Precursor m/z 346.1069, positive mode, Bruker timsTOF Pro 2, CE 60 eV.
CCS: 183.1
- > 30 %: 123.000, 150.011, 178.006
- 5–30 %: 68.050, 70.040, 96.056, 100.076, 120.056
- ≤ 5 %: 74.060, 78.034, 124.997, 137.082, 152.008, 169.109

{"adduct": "[M+H]+", "formula": "C16H16ClN5O2", "smiles": "COC1CC(c2ncn[nH]2)N(C(=O)c2cc3ccc(Cl)cc3[nH]2)C1"}
